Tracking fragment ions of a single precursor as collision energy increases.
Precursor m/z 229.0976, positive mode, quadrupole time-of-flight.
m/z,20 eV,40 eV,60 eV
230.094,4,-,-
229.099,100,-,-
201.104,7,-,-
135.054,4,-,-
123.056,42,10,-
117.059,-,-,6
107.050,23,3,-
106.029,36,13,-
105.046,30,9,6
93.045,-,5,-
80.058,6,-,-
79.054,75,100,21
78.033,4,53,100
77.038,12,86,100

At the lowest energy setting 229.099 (C13H13N2O2+) is the base peak; at the highest, 78.033 (C5H4N+) is.
Name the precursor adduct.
[M+H-H2O]+
Interpreted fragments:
123.056 C6H7N2O+; 107.050 C7H7O+; 106.029 C6H4NO+; 105.046 C6H5N2+; 79.054 C6H7+; 78.033 C5H4N+; 77.038 C6H5+
Formula:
C13H14N2O3
Give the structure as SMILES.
O=C(NC1CC(C(=O)O)C2CC12)c1ccccn1
